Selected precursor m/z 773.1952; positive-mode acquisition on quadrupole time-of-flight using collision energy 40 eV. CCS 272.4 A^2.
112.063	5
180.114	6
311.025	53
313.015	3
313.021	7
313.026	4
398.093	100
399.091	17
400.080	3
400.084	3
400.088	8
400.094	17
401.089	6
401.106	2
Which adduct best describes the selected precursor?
[2M+Na]+
Deduce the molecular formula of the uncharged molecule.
C15H22ClN3O4S
Translate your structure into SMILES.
CCN(CC)C(=O)c1ccc(NS(=O)(=O)N2CC(OC)C2)cc1Cl
